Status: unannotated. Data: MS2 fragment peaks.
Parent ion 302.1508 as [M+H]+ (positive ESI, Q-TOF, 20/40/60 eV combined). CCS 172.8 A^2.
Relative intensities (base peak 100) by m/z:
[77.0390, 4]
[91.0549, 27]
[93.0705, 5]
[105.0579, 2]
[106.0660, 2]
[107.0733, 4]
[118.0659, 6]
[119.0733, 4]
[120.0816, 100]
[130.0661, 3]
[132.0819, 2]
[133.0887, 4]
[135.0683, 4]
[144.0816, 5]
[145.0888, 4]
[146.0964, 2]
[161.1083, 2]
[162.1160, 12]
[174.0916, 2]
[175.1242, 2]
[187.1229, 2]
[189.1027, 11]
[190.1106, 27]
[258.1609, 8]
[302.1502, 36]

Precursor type [M+H]+; M(neutral) = 302.1508 - 1.0073 = 301.1435 Da.
30 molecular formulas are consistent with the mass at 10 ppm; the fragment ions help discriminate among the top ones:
C16H19N3O3 +2.9 ppm, 100%
C14H16FN7 -5.3 ppm, 97%
C10H20N7O2P +6.4 ppm, 100%
C9H16FN9O2 +8.1 ppm, 100%
Coverage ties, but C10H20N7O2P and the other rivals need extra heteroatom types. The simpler C16H19N3O3 is right (+2.9 ppm; RDBE 9).
Subformula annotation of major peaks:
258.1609 C15H20N3O+, loss of CO2
144.0816 C10H10N+, loss of C6H10N2O3
133.0887 C9H11N+, loss of C7H9N2O3
120.0816 C8H10N+, loss of C8H10N2O3
119.0733 C8H9N+, loss of C8H11N2O3
118.0659 C8H8N+, loss of C8H12N2O3
107.0733 C7H9N+, loss of C9H11N2O3
93.0705 C7H9+, loss of C9H11N3O3
91.0549 C7H7+, loss of C9H13N3O3
Fragments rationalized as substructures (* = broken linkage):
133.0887 *CCN(*)c1ccc(C)cc1
120.0816 *CN(*)c1ccc(C)cc1
119.0733 *CN(*)c1ccc(C)cc1
118.0659 *CN(*)c1ccc(C)cc1
The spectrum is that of 3-[1-(4-methylphenyl)-2-oxopyrrolidin-3-yl]-5-propyl-2,3-dihydro-1,3,4-oxadiazol-2-one, C16H19N3O3, SMILES CCCc1nn(C2CCN(c3ccc(C)cc3)C2=O)c(=O)o1.
Closely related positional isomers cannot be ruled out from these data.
